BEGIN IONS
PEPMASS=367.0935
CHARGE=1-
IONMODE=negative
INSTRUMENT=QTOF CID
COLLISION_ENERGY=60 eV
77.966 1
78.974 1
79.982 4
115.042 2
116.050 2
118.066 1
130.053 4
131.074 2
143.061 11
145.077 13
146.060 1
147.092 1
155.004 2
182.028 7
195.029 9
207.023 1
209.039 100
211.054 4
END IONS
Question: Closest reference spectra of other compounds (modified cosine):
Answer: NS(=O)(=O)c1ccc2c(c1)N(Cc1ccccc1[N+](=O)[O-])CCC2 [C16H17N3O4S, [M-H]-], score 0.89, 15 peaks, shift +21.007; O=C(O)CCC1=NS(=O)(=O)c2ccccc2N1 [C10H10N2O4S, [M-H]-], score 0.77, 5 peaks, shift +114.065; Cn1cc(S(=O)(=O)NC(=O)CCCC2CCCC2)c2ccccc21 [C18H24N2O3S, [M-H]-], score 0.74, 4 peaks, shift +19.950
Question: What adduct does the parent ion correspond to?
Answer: [M-H]-
Question: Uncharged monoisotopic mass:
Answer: 368.1006
Question: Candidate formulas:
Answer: C9H20ClF3N6O2S (-0.4 ppm), C17H18F2N2O3S (+0.4 ppm), C10H18F2N8OS2 (-1.4 ppm), C16H20ClF3O4 (+1.5 ppm), C12H13FN8O5 (+4.0 ppm); 135 CHNOPSFCl formulas within 10 ppm
Question: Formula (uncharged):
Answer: C17H18F2N2O3S
Question: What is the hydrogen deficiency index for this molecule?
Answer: 9
Question: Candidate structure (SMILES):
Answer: c1cc(CN2CCCc3ccc(S(N)(=O)=O)cc32)ccc1OC(F)F
